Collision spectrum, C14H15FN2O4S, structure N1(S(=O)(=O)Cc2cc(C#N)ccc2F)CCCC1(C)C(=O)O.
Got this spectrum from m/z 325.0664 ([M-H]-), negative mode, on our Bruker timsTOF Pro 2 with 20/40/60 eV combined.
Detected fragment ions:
325.067 46 C14H14FN2O4S-
305.061 6 C14H13N2O4S-
281.077 4 C13H14FN2O2S-
245.110 13
241.099 4
225.104 16
198.003 13 C8H5FNO2S-
158.024 5
142.029 9
134.041 100 C8H5FN-
128.071 27 C6H10NO2-
114.035 13 C8H4N-
CCS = 167.6
